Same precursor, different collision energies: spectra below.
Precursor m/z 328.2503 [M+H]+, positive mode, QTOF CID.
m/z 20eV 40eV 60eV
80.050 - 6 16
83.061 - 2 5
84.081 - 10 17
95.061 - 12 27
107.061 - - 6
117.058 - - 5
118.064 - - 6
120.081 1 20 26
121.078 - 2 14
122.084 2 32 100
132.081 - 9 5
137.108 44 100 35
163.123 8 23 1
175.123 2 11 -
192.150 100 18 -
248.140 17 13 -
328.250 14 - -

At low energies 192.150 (C11H18N3+) dominates the spectrum; 122.084 (C7H10N2+) does so at high energies.
{"formula": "C19H29N5", "smiles": "n1cccc(C2C(CNCc3c[nH]nc3C(C)(C)C)CCN2C)c1"}
